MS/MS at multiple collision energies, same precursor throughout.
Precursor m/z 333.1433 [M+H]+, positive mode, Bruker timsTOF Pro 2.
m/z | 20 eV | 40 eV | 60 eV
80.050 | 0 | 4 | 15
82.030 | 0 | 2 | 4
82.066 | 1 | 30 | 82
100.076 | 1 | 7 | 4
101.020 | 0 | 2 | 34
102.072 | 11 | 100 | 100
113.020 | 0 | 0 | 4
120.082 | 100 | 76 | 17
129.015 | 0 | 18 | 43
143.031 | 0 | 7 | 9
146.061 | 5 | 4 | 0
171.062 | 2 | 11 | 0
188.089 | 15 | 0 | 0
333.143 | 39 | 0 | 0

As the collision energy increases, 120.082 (C5H11FNO+) gives way to 102.072 (C5H9FN+) as the dominant ion.
MS2 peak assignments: 171.062 C9H9F2O+; 129.015 C6H3F2O+; 120.082 C5H11FNO+; 102.072 C5H9FN+; 101.020 C5H3F2+; 82.066 C5H8N+
Which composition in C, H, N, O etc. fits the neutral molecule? C15H19F3N2O3
Can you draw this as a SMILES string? CC(COc1ccc(F)cc1F)NC(=O)N1CC(F)CC1CO
